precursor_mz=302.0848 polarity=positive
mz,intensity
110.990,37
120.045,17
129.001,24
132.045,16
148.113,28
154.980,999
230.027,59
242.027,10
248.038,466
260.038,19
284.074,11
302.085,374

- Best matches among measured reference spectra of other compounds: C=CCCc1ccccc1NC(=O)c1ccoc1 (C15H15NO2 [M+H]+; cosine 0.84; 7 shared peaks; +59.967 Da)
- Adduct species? [M+H]+
- Theoretical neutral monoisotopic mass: 301.0773
- Which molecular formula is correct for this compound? C16H15NO3S
- Top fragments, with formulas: 248.038 C12H10NO3S+, 230.027 C12H8NO2S+, 154.980 C6H3O3S+, 110.990 C5H3OS+
- Key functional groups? carboxylic acid, amide, benzene ring, thiophene
- What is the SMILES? O=C(O)c1ccc(C(=O)N(CC2CC2)c2ccccc2)s1
- MS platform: Bruker timsTOF Pro 2
- Which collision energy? 20 eV
- Collision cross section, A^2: 167.1
